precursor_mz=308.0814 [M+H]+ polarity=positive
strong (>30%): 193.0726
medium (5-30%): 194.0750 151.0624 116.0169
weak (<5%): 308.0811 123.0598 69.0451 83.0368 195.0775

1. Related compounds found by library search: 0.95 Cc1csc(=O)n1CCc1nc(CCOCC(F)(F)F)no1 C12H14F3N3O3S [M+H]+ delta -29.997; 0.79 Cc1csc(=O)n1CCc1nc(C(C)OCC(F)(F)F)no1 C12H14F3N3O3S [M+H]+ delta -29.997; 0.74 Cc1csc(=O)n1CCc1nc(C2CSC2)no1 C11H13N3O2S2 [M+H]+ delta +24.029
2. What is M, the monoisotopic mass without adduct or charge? 307.0739
3. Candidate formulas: C12H13N5O3S (+0.7 ppm), C8H12F2N7O2P (-5.5 ppm), C18H14NO2P (-6.8 ppm); 60 CHNOPSFCl formulas within 10 ppm
4. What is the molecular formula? C12H13N5O3S
5. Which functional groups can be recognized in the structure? thiazole
6. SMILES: Cc1nc(Cc2noc(CCn3c(C)csc3=O)n2)no1
7. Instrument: Bruker timsTOF Pro 2
8. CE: 20/40/60 eV combined
9. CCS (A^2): 158.8
